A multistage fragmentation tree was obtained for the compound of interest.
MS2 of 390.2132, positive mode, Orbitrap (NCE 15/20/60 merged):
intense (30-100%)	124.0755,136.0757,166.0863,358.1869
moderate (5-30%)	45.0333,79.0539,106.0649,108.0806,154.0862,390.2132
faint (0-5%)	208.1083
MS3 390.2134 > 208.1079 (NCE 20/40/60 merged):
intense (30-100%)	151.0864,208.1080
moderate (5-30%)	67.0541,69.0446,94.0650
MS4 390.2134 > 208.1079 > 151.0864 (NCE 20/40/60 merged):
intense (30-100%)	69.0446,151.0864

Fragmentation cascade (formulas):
C19H28N5O4+ -(C9H14N2O2)-> C10H14N3O2+ -(C2H3NO)-> C8H11N2O+
- Identify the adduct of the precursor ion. [M+H]+
- Top-ranked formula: C19H27N5O4
- What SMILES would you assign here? COCc1cnc(OC)c(CNC2CCN(c3cc(=O)n(C)c(=O)n3C)C2)c1
